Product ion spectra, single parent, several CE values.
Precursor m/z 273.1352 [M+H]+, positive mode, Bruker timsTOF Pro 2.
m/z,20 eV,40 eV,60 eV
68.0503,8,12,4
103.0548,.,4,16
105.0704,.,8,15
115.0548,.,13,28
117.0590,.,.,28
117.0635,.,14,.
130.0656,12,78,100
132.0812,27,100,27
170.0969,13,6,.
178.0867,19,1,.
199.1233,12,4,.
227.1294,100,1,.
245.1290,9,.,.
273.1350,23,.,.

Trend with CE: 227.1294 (C13H15N4+) dominant early, 130.0656 (C9H8N+) dominant late.
Give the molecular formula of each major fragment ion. 227.1294 C13H15N4+, 178.0867 C10H12NO2+, 132.0812 C9H10N+, 130.0656 C9H8N+, 117.0590 C8H7N+, 115.0548 C9H7+, 105.0704 C8H9+, 103.0548 C8H7+. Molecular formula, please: C14H16N4O2. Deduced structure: n1(C)cc(CN2Cc3ccccc3CC2C(=O)O)nn1.
